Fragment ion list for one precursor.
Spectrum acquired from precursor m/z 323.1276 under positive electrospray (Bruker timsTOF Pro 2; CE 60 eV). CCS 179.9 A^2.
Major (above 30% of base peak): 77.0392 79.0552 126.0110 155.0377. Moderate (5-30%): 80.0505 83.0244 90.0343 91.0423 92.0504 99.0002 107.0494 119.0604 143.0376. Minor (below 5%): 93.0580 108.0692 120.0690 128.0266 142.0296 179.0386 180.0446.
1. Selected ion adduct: [M+H]+
2. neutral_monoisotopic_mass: 322.1197
3. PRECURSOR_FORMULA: C15H20ClN4O2+
4. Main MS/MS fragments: 155.0377 C7H8ClN2+; 143.0376 C6H8ClN2+; 126.0110 C6H5ClN+; 79.0552 C6H7+; 77.0392 C6H5+
5. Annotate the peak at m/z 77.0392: C6H5+
6. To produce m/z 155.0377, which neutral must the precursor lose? C8H12N2O2
7. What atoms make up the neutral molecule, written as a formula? C15H19ClN4O2
8. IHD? 8
9. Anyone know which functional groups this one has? alcohol; aniline nitrogen; pyridine; aryl chloride
10. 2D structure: Cc1noc(C2CC(O)C(CNc3nccc(C)c3Cl)C2)n1
